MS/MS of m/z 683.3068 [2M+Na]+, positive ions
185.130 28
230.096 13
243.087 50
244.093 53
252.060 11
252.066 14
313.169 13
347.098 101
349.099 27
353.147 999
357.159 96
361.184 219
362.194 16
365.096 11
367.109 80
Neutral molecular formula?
C18H22N2O4
What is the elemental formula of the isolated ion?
C36H44N4NaO8+
Ring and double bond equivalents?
9
Identify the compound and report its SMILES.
OC1(C)CCN(C(=O)c2ccccc2OCc2c(C)noc2C)C1
Which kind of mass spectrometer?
Bruker timsTOF Pro 2
Energy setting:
40 eV
CCS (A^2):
252.0
